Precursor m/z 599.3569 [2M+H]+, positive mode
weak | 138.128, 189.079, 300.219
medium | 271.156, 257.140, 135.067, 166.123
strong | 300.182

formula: C16H21N5O
precursor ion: C32H43N10O2+
groups: secondary amine; pyrrolidine; pyrimidine
smiles: Cc1ccnc(-c2noc(C3CNCC34CCCCC4)n2)n1
name: 4-[3-(4-methylpyrimidin-2-yl)-1,2,4-oxadiazol-5-yl]-2-azaspiro[4.5]decane
instrument: Bruker timsTOF Pro 2
collision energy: 60 eV
ccs: 246.4
